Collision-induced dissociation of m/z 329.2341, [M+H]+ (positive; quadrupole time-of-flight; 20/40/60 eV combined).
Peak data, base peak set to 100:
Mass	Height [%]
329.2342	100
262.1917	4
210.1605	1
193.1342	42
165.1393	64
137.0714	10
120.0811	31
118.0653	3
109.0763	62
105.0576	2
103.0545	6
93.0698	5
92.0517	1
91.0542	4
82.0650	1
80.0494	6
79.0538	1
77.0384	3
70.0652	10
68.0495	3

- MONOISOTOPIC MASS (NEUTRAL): 328.2263
- Calculated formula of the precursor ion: C19H29N4O+
- Main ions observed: 193.1342 C11H17N2O+; 165.1393 C10H17N2+; 137.0714 C7H9N2O+; 120.0811 C8H10N+; 109.0763 C6H9N2+; 103.0545 C8H7+; 80.0494 C5H6N+; 70.0652 C4H8N+
- Characteristic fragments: 70.0652 = pyrrolinium (proline/pyrrolidine immonium)
- Molecular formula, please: C19H28N4O
- Top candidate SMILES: Cc1nn(CC(C)C)c(C)c1CC(=O)N1CCCC1c1ccc[nH]1
